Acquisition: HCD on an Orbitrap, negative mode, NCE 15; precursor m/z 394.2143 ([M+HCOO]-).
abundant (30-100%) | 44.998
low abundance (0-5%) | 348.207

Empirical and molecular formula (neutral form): C22H27N3O. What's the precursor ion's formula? C23H28N3O3-. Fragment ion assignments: 348.207 C22H26N3O-. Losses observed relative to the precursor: CH2O2 (formic acid from the adduct) to 348.207. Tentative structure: CC(NC(=O)CC1CC2CCC(C1)N2)c1ccc(-c2ccncc2)cc1.
